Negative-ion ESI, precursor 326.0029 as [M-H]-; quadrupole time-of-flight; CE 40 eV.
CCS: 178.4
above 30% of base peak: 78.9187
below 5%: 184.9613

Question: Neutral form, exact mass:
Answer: 327.0106
Question: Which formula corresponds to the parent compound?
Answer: C13H14BrNO4
Question: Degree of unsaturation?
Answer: 7
Question: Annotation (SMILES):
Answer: COc1cc(Br)ccc1C(=O)N1CCC(C(=O)O)C1
